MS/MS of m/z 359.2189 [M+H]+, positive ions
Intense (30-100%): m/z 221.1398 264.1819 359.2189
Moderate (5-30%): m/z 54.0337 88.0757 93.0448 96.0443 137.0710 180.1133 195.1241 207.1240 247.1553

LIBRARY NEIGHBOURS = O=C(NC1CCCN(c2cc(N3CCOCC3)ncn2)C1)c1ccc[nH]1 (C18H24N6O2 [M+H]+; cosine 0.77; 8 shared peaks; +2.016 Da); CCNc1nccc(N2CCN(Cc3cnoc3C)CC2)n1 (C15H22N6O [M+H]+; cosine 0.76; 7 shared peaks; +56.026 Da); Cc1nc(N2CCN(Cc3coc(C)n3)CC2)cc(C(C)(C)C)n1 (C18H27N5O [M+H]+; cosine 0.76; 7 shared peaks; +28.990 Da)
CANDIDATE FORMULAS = C18H26N6O2 (-0.3 ppm), C23H28F2O (+2.2 ppm), C15H32F2N2O3S (+4.1 ppm), C16H31N4O3P (-4.9 ppm); 18 CHNOPSFCl formulas within 5 ppm
FORMULA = C18H26N6O2
FRAGMENTS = 264.1819 C13H22N5O+, 247.1553 C13H19N4O+, 221.1398 C11H17N4O+, 207.1240 C10H15N4O+, 195.1241 C9H15N4O+, 137.0710 C7H9N2O+, 93.0448 C5H5N2+, 54.0337 C3H4N+
GROUPS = tertiary amine, piperazine, morpholine, pyrimidine
SMILES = Cc1nc(N2CCOCC2)cc(N2CCN(Cc3cnoc3C)CC2)n1
INSTRUMENT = Orbitrap ID-X, MSn scans merged into one pseudo-MS2
COLLISION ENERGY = merged NCE 20/40/45/60
